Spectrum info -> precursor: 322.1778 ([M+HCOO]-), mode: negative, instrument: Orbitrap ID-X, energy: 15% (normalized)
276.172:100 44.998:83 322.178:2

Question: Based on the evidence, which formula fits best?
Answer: C15H23N3O2
Question: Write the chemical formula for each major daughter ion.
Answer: 276.172 C15H22N3O2-
Question: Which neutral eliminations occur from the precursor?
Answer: CH2O2 (formic acid from the adduct) to 276.172
Question: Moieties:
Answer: amide, secondary amine, benzene ring
Question: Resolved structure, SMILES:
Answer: CNCCCC(=O)NC(C)c1cccc(NC(C)=O)c1
